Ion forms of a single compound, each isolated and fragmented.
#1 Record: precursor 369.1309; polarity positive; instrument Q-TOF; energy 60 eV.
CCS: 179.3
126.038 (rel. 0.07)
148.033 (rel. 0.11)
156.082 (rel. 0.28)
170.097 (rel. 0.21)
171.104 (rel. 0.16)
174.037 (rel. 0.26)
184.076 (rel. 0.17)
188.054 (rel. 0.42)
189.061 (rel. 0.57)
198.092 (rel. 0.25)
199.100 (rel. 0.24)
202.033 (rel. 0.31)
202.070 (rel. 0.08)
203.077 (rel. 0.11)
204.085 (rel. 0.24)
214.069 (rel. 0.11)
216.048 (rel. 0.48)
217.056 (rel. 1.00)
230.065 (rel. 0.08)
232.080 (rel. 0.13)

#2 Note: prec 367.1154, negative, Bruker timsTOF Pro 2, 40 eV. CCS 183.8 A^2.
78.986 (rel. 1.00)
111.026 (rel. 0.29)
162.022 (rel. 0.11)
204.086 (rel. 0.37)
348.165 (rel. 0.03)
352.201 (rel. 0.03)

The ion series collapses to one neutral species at 368.1236 from 369.1309 as [M+H]+, 368.1227 from 367.1154 as [M-H]-.
Which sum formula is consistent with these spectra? C17H24N2O3S2. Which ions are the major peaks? from the [M+H]+ precursor, 217.056 C12H11NOS+; 216.048 C12H10NOS+; 189.061 C11H11NS+; 188.054 C11H10NS+; 174.037 C10H8NS+. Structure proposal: Cc1sc(-n2c(C)ccc2C)c(C(=O)NCCCS(C)(=O)=O)c1C.
